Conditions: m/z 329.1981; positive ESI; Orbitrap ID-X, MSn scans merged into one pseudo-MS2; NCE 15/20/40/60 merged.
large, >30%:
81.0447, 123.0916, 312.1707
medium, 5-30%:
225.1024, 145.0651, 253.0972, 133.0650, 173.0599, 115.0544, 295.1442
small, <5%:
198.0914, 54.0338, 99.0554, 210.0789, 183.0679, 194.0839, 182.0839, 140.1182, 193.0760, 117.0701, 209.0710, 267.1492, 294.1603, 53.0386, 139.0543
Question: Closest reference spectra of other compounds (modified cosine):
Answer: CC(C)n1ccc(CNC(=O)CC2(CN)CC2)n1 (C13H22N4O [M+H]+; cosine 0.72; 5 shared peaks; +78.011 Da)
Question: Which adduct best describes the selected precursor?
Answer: [M+H]+
Question: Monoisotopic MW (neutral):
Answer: 328.1899
Question: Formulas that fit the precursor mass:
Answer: C15H25FN4O3 (-0.7 ppm), C10H26ClFN8O (+1.9 ppm), C18H24N4O2 (+2.7 ppm); 15 CHNOPSFCl formulas within 5 ppm
Question: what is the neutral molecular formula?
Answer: C18H24N4O2
Question: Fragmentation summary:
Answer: 312.1707 C18H22N3O2+; 253.0972 C15H13N2O2+; 173.0599 C11H9O2+; 145.0651 C10H9O+; 133.0650 C9H9O+; 123.0916 C7H11N2+; 115.0544 C9H7+; 81.0447 C4H5N2+
Question: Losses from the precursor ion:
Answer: H3N (ammonia) to 312.1707
Question: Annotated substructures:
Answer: amide, methoxy, primary amine, benzene ring, pyrazole
Question: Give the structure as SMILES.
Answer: COc1cccc2c1CCC2(N)C(=O)NCc1ccn(C(C)C)n1
